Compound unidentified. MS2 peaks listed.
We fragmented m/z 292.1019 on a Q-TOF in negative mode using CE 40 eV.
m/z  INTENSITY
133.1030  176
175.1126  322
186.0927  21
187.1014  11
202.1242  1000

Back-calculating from [M-H]-, 292.1019 + 1.0073 yields a neutral mass of 293.1092 Da.
Elemental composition C15H19NO3S (+2.1 ppm, RDBE 7), picked from 25 formulas within 10 ppm.
Fragment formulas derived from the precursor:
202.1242 C13H16NO-, loss of C2H2O2S
175.1126 C12H15O-, loss of C3H3NO2S
133.1030 C10H13-, loss of C5H5NO3S
These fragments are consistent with 3-(4-tert-butylbenzoyl)-1,3-thiazolidine-4-carboxylic acid, C15H19NO3S (CC(C)(C)c1ccc(C(=O)N2CSCC2C(=O)O)cc1).
A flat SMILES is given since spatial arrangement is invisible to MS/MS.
